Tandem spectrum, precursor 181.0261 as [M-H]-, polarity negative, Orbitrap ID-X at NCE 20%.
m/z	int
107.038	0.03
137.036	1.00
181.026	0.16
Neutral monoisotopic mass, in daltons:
182.0328
Molecular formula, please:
C7H6N2O4
Identify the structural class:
Benzenoids / Benzene and substituted derivatives
Functional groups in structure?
carboxylic acid; aniline nitrogen; nitro; benzene ring
Putative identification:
2-AMINO-5-NITROBENZOIC ACID
Resolved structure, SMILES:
Nc1ccc([N+](=O)[O-])cc1C(=O)O
